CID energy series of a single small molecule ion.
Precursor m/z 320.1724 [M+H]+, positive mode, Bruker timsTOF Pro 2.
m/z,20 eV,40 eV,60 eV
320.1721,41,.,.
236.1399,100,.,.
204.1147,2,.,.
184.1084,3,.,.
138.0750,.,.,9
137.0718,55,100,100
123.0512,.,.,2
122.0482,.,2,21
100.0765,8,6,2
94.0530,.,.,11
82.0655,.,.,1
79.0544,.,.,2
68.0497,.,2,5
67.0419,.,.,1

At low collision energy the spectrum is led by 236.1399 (C12H18N3O2+); at high energy, 137.0718 (C7H9N2O+) takes over.
Q: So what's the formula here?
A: C15H21N5O3
Q: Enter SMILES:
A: c1(C)noc(C2CC(OC)CN2C(=O)c2cc(C(C)C)[nH]n2)n1
